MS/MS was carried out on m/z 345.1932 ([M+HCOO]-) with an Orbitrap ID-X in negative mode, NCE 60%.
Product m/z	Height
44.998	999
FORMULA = C17H24N4O
PRECURSOR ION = C18H25N4O3-
RDBE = 8
SMILES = Cc1ccc2c(c1)nc(CNC(=O)NCC1CCCC1)n2C
